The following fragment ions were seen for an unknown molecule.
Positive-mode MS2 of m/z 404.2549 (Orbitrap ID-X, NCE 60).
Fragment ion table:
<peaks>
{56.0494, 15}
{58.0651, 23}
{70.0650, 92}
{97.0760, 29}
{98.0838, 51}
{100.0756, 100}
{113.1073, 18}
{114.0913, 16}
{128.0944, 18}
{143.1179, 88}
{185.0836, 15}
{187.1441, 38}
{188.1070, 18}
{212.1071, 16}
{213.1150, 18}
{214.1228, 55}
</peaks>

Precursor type [M+H]+; M(neutral) = 404.2549 - 1.0073 = 403.2476 Da.
Of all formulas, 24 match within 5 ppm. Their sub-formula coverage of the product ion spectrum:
C13H35FN7O4P +1.0 ppm, 87%
C22H33N3O4 +1.3 ppm, 100%
C12H31F2N9O4 +2.3 ppm, 87%
C20H30FN7O -4.9 ppm, 94%
C22H33N3O4 explains m/z 187.1441 as C9H19N2O2+, a fragment for which C20H30FN7O has no subformula.
C22H33N3O4 is favoured by the fragmentation data (+1.3 ppm; RDBE 8).
With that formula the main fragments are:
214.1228 C14H16NO+, loss of C8H18N2O3
143.1179 C7H15N2O+, loss of C15H19NO3
100.0756 C5H10NO+, loss of C17H24N2O3
98.0838 C5H10N2+, loss of C17H24NO4
70.0650 C4H8N+, loss of C18H26N2O4
Fragmentation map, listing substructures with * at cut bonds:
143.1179 *CN1CCN(CCO)CC1
Assigned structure CCn1c(C)c(C(C)=O)c2cc(OCC(O)CN3CCN(CCO)CC3)ccc21; molecular formula C22H33N3O4.
